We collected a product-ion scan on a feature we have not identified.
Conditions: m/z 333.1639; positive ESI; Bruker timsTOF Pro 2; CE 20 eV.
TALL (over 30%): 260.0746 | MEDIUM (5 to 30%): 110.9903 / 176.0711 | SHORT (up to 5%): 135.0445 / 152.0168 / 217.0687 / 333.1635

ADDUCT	[M+H]+
NEUTRAL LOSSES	C4H11N (diethylamine) to 260.0746
FORMULA	C18H24N2O2S
GROUPS	amide; methoxy; tertiary amine; benzene ring; thiophene
SMILES	CCN(CC)C(CNC(=O)c1cccs1)c1cccc(OC)c1
NAME	N-[2-(diethylamino)-2-(3-methoxyphenyl)ethyl]thiophene-2-carboxamide
